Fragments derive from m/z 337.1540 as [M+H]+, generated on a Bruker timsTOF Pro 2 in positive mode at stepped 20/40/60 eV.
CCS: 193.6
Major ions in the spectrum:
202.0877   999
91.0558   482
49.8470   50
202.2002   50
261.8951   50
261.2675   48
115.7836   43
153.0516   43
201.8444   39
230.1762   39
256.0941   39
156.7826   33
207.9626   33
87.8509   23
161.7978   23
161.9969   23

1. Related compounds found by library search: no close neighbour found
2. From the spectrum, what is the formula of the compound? C20H20N2O3
3. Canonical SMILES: O=C(NC1COc2ccccc21)c1cccc(CN2CCCC2=O)c1
